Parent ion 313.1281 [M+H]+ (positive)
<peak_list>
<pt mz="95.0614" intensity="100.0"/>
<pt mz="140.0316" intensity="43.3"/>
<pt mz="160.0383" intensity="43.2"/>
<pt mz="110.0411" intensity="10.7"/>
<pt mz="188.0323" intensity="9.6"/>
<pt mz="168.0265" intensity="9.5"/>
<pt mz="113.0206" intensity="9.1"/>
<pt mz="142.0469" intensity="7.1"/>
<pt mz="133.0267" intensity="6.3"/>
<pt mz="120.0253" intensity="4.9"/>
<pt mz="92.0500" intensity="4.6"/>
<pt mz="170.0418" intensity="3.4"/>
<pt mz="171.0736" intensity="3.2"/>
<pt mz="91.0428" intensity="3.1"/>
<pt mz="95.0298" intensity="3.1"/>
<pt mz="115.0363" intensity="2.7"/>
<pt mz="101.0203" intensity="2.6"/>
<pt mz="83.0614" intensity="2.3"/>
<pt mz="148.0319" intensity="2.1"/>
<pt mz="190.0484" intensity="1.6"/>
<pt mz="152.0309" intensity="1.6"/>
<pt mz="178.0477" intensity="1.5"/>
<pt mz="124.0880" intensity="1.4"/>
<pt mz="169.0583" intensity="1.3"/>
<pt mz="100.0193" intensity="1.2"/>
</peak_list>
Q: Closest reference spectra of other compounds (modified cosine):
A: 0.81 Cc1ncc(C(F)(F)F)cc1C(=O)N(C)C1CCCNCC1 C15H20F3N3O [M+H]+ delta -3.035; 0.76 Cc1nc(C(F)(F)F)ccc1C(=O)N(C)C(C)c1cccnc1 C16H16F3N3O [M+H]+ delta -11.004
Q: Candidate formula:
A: C14H15F3N4O
Q: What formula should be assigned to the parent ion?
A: C14H16F3N4O+
Q: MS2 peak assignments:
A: 188.0323 C8H5F3NO+; 170.0418 C8H6F2NO+; 168.0265 C8H4F2NO+; 160.0383 C7H5F3N+; 92.0500 C6H6N+
Q: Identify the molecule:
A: N,2-dimethyl-N-[(1-methyl-1H-pyrazol-4-yl)methyl]-6-(trifluoromethyl)pyridine-3-carboxamide
Q: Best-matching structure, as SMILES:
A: Cc1nc(C(F)(F)F)ccc1C(=O)N(C)Cc1cnn(C)c1
Q: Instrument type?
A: Bruker timsTOF Pro 2
Q: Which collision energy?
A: 60 eV
Q: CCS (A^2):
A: 166.8
